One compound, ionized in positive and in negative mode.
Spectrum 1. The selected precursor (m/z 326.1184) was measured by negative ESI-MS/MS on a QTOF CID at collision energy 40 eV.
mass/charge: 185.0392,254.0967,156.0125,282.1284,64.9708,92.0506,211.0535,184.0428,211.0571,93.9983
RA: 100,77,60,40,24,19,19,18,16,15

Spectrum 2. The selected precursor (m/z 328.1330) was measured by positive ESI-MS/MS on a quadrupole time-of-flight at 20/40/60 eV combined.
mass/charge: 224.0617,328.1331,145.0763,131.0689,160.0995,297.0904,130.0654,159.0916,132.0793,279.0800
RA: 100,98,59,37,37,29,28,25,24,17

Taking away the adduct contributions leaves 327.1257 from 326.1184 as [M-H]-; 327.1257 from 328.1330 as [M+H]+.
Formula: C14H21N3O4S
Fragments: from the [M-H]- precursor, 282.1284 C13H20N3O2S-, 254.0967 C11H16N3O2S-, 185.0392 C7H9N2O2S-, 156.0125 C6H6NO2S-, 64.9708 HO2S-
Smiles: CNS(=O)(=O)c1ccccc1N1CCN(C(C)C(=O)O)CC1
